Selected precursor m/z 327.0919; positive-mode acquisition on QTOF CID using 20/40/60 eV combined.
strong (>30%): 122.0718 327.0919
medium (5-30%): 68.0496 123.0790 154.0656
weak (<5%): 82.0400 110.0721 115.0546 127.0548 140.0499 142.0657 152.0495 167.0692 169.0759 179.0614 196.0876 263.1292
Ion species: [M+H]+. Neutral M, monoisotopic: 326.0837. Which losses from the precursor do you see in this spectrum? O2S (sulfur dioxide) to 263.1292. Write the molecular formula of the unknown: C16H14N4O2S. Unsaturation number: 12. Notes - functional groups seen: aniline nitrogen, sulfonamide, benzene ring. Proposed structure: c1ccc2cccc3c2c1N(Cc1nc(C2CC2)n[nH]1)S3(=O)=O.
